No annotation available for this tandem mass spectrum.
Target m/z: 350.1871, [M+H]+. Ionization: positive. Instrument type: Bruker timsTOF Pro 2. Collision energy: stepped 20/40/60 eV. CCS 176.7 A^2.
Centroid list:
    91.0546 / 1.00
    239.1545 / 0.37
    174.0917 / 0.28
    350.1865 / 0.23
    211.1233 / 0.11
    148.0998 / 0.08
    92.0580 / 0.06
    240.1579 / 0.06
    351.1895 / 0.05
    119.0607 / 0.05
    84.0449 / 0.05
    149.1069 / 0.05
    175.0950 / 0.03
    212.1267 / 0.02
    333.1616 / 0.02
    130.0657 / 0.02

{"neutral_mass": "349.1790", "precursor_ion": "C21H24N3O2+", "fragments": "239.1545 C16H19N2+, 211.1233 C14H15N2+, 174.0917 C11H12NO+, 149.1069 C9H13N2+, 148.0998 C9H12N2+, 119.0607 C7H7N2+, 91.0546 C7H7+, 84.0449 C4H6NO+", "diagnostic_ions": "91.0546 = benzyl/tropylium", "formula": "C21H23N3O2", "rdbe": "12", "groups": "amide, lactam, aniline nitrogen, benzene ring", "smiles": "O=C1CCC(C(=O)N2CCCN(Cc3ccccc3)c3ccccc32)N1"}
